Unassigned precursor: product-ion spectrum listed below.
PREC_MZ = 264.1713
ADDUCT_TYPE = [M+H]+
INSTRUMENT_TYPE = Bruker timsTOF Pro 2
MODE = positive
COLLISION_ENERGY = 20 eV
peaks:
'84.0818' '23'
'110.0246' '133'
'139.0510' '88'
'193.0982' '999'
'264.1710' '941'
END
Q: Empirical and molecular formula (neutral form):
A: C14H21N3O2
Q: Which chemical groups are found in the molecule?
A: amide; tertiary amine; piperidine; pyrrolidine
Q: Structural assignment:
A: C1(N2CCCC2)CCCN(C(=O)c2ncoc2C)C1
Q: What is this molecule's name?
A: 1-(5-methyl-1,3-oxazole-4-carbonyl)-3-(pyrrolidin-1-yl)piperidine
